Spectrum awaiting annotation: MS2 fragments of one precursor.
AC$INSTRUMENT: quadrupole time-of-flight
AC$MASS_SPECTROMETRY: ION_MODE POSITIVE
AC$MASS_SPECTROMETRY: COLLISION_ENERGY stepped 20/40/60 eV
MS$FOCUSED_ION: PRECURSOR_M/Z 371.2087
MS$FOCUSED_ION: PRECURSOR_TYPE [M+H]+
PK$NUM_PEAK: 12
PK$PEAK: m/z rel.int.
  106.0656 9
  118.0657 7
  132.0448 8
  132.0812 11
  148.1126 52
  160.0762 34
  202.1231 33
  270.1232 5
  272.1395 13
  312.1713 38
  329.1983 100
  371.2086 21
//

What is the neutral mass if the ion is [M+H]+? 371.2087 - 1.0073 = 370.2014 Da.
Formula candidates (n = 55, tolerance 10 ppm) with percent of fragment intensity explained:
C20H26N4O3 +2.5 ppm, 98%
C15H27ClN8O +4.8 ppm, 100%
C14H27N8O2P +5.3 ppm, 100%
C13H23FN10O2 +6.7 ppm, 100%
Parsimony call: C20H26N4O3 (+2.5 ppm, RDBE 10) beats C15H27ClN8O, which covers the fragments equally but needs more heteroatom kinds.
Identify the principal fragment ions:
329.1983 C18H25N4O2+, loss of ketene (C2H2O)
312.1713 C18H22N3O2+, loss of C2H5NO
202.1231 C13H16NO+, loss of C7H11N3O2
160.0762 C10H10NO+, loss of C10H17N3O2
148.1126 C10H14N+, loss of C10H13N3O3
The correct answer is N-[2-(5-{5-oxo-1-[3-(propan-2-yl)phenyl]pyrrolidin-3-yl}-1,2,4-oxadiazol-3-yl)propan-2-yl]acetamide, C20H26N4O3, SMILES CC(=O)NC(C)(C)c1noc(C2CC(=O)N(c3cccc(C(C)C)c3)C2)n1.
